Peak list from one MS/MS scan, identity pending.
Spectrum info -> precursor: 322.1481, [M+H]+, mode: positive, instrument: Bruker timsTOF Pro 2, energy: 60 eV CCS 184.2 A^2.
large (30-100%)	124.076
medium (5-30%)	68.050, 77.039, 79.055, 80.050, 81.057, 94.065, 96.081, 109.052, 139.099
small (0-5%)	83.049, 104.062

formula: C17H23NO3S
smiles: C(c1ncc(C(C)(C)C)o1)S(=O)(=O)c1ccc(C(C)C)cc1
name: 5-tert-butyl-2-{[4-(propan-2-yl)benzenesulfonyl]methyl}-1,3-oxazole
